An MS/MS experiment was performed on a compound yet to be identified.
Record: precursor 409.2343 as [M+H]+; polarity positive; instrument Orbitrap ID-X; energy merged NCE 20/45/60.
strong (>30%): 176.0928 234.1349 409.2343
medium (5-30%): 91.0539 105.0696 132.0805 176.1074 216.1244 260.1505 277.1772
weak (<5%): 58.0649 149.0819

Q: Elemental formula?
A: C22H28N6O2
Q: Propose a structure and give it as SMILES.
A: c1ccccc1CCC(=O)NCCn1ncc2c(N3CC(C)OC(C)C3)ncnc21
